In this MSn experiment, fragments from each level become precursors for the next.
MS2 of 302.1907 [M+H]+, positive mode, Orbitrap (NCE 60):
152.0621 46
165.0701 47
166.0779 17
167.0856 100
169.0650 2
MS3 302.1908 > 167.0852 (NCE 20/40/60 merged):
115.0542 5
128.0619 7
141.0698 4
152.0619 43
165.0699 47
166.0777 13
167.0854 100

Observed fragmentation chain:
C22H24N+ -(C9H13N)-> C13H11+
{"formula": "C22H23N", "smiles": "c1(C(NC(C)Cc2ccccc2)c2ccccc2)ccccc1", "name": "N-Benzhydryl-alpha-methylphenethylamine"}
